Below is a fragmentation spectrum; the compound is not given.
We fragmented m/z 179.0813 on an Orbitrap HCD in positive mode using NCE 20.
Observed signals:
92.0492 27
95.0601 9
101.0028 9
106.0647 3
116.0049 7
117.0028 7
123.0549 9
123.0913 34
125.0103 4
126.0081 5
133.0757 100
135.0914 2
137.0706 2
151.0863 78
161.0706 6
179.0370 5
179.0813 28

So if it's [M+H-H2O]+, the molecule itself is 179.0813 + 17.0033 = 196.0846 Da.
5 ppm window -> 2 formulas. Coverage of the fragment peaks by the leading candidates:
C9H12N2O3 -1.0 ppm, 89%
The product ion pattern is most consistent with C9H12N2O3 (mass error -1.0 ppm, RDBE 5).
Product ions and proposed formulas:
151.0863 C8H11N2O+, loss of carbon monoxide (CO)
133.0757 C8H9N2+, loss of formic acid (or H2O + CO) (CH2O2)
123.0913 C7H11N2+, loss of C2O2
123.0549 C6H7N2O+, loss of C3H4O
92.0492 C6H6N+, loss of C3H5NO2
Matched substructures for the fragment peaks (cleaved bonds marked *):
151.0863 *c1cn(C)nc1C1CCOC1
Hence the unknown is Cn1cc(C(=O)O)c(C2CCOC2)n1, corresponding to C9H12N2O3.
